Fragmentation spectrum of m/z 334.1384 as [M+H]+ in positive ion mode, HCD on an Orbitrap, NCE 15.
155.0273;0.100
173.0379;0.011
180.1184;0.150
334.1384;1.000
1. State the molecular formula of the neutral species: C17H20FN3OS
2. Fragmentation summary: 180.1184 C11H15FN+, 155.0273 C6H7N2OS+
3. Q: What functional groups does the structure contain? amide; benzene ring; pyrrolidine; aryl fluoride
4. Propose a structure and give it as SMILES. c1(C)nsc(NC)c1C(=O)N1CCC(Cc2ccc(F)cc2)C1
